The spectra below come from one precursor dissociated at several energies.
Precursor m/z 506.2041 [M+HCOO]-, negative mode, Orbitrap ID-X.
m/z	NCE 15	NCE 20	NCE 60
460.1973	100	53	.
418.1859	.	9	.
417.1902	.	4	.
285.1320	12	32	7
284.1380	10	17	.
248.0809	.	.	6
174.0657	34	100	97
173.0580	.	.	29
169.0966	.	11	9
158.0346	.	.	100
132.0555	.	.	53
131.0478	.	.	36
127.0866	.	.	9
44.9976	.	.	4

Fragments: 460.1973 C25H26N5O4-
Formula: C25H27N5O4
Smiles: CC(=O)Nc1ccc(CC(=O)N2CCCC(c3nc(-c4ccc(NC(C)=O)cc4)no3)C2)cc1
Name: N-[4-(5-{1-[2-(4-ACETAMIDOPHENYL)ACETYL]PIPERIDIN-3-YL}-1,2,4-OXADIAZOL-3-YL)PHENYL]ACETAMIDE
